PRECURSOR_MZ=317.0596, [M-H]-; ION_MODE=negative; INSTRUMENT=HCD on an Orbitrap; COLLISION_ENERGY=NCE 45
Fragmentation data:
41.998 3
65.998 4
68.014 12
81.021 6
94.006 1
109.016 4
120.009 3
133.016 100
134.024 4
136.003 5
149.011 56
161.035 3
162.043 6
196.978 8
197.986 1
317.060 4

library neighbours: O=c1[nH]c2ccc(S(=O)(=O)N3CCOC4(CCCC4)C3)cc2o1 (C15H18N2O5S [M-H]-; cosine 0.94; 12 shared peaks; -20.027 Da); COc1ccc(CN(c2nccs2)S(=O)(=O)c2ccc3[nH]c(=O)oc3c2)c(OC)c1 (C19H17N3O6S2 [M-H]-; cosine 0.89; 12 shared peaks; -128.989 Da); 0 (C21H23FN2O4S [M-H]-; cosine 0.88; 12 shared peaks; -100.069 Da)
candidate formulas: C10H15ClN6O2S (+1.0 ppm), C12H12F2N2O6 (+1.7 ppm), C15H14N2O4S (-1.7 ppm); 39 CHNOPSFCl formulas within 5 ppm
formula: C15H14N2O4S
diagnostic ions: 41.998 = cyanate
rdbe: 10
smiles: CN(Cc1ccccc1)S(=O)(=O)c1ccc2[nH]c(=O)oc2c1
